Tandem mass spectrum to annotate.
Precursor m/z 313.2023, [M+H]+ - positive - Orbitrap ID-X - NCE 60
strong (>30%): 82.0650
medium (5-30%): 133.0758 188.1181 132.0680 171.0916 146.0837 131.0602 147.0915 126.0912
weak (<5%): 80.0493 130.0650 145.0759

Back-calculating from [M+H]+, 313.2023 - 1.0073 yields a neutral mass of 312.1950 Da.
10 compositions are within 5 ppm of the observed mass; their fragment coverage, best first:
C18H24N4O 0.0 ppm, 100%
C11H21FN10 +5.0 ppm, 91%
C15H25FN4O2 -3.6 ppm, 78%
C8H22F2N10O +1.3 ppm, 77%
Fragment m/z 126.0912 (C7H12NO+) is derivable from C18H24N4O only; C11H21FN10 lacks the atoms for it.
C18H24N4O explains the most fragment signal, so it is taken as the formula (0.0 ppm, 9 rings plus double bonds).
Peak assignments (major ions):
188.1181 C11H14N3+, loss of C7H11NO
171.0916 C11H11N2+, loss of C7H14N2O
126.0912 C7H12NO+, loss of C11H13N3
82.0650 C5H8N+, loss of C13H17N3O
80.0493 C5H6N+, loss of C13H19N3O
Here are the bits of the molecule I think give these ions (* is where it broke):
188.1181 *Nc1ccccc1-n1nc(C)cc1C
171.0916 *c1ccccc1-n1nc(C)cc1C
126.0912 *C(=O)CCC1CCNC1
82.0650 *CC1CCNC1
Correct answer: O=C(CCC1CCNC1)Nc1ccccc1-n1nc(C)cc1C with formula C18H24N4O
